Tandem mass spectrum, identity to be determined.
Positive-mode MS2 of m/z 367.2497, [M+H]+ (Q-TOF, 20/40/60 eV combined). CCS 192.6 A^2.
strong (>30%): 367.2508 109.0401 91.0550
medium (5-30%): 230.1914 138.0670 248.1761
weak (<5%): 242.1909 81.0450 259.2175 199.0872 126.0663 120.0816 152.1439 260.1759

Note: [M+H]+ assumed; M = 367.2497 - 1.0073 = 366.2424 Da.
Searched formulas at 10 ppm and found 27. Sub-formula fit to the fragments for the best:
C22H30N4O +1.3 ppm, 100%
C19H31FN4O2 -1.9 ppm, 99%
C19H34N4OS -7.9 ppm, 99%
Tied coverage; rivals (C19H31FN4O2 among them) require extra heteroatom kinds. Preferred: C22H30N4O, +1.3 ppm, RDBE 10.
Sub-formulas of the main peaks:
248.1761 C14H22N3O+, loss of C8H9N
230.1914 C16H24N+, loss of C6H7N3O
138.0670 C6H8N3O+, loss of C16H23N
109.0401 C5H5N2O+, loss of C17H26N2
91.0550 C7H7+, loss of C15H24N4O; benzyl/tropylium
Annotation: Cc1nc(C(=O)N2CC(C)(C)C2C2CCN(Cc3ccccc3)CC2)c[nH]1, C22H30N4O
